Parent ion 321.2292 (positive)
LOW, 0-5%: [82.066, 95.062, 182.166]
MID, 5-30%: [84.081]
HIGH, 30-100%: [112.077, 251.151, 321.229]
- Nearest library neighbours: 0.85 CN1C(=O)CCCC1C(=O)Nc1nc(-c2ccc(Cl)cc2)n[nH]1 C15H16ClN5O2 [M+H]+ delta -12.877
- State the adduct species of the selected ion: [M+H]+
- Formula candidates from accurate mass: C17H28N4O2 (+2.2 ppm), C15H33N2O3P (-3.0 ppm), C17H36OS2 (+3.6 ppm), C15H27F3N4 (+9.8 ppm); 12 CHNOPSFCl formulas within 10 ppm
- Give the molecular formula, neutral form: C17H28N4O2
- Structure, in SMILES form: CCc1c(NC(=O)C2CCCC(=O)N2C)cnn1C(CC)CC
- Can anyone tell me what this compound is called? N-[5-ethyl-1-(pentan-3-yl)-1H-pyrazol-4-yl]-1-methyl-6-oxopiperidine-2-carboxamide
- Instrument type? Bruker timsTOF Pro 2
- Energy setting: stepped 20/40/60 eV
- Collision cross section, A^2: 180.5
